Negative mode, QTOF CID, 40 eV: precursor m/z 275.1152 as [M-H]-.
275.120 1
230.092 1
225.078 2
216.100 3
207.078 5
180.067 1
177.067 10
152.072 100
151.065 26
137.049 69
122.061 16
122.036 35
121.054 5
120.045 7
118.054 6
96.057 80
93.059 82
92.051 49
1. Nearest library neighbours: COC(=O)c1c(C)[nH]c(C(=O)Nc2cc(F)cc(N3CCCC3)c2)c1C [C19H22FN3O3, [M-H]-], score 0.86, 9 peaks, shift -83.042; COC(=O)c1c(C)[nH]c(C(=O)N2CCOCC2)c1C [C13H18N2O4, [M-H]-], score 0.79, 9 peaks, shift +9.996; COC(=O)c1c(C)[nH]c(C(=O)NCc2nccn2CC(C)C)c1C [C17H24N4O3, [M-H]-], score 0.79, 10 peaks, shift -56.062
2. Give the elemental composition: C13H16N4O3
3. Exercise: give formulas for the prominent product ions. 152.072 C8H10NO2-, 96.057 C4H6N3-, 93.059 C6H7N-
4. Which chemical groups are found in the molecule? ester, amide, methoxy, pyrazole
5. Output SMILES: c1(C)[nH]c(C(=O)Nc2c[nH]nc2C)c(C)c1C(=O)OC
